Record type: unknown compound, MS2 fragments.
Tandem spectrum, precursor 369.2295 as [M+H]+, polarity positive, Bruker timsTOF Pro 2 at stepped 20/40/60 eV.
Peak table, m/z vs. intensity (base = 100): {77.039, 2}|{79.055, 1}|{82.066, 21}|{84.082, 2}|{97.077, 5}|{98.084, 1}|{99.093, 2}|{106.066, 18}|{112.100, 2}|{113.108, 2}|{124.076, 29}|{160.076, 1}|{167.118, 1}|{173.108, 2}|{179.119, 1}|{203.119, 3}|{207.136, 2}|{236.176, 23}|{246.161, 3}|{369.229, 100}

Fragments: 236.176 C13H22N3O+; 124.076 C7H10NO+; 106.066 C7H8N+; 97.077 C5H9N2+; 82.066 C5H8N+
Formula: C21H28N4O2
Rdbe: 10
Groups: lactam, tertiary amine, benzene ring, piperazine
Smiles: c1cccc(N2CCC(N3CCN(CCc4c(C)noc4C)CC3)C2=O)c1
